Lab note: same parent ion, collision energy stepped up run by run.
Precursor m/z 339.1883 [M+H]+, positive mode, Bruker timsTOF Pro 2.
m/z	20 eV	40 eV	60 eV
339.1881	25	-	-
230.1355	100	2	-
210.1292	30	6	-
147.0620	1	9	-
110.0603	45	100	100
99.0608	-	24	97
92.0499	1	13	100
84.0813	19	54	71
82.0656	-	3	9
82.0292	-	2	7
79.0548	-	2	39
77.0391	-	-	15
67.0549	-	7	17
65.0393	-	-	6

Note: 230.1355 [C12H18F2NO+] is the top peak at low CE, replaced by 92.0499 [C6H6N+] once the energy is high.
Q: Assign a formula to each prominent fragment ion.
230.1355 C12H18F2NO+; 210.1292 C12H17FNO+; 110.0603 C6H8NO+; 99.0608 C6H8F+; 92.0499 C6H6N+; 84.0813 C5H10N+; 77.0391 C6H5+; 67.0549 C5H7+
What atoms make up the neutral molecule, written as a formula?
C18H24F2N2O2
Structure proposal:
Cc1ccnc(OC2CCN(C(=O)C3CCCCC3(F)F)CC2)c1
